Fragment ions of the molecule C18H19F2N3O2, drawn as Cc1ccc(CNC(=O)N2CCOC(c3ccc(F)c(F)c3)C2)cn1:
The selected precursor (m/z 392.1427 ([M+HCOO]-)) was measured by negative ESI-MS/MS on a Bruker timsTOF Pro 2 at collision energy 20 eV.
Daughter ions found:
155.031:16[C8H5F2O-] 158.061:17[C10H8NO-] 168.062:3[C9H8F2N-] 178.068:9[C10H9FNO-] 198.073:92[C10H10F2NO-] 346.137:100[C18H18F2N3O2-]
CCS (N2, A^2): 192.6
